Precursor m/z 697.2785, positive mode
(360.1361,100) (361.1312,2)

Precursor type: [2M+Na]+. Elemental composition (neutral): C16H23N3O3S. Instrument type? Bruker timsTOF Pro 2. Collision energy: 20/40/60 eV combined. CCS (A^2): 264.8.
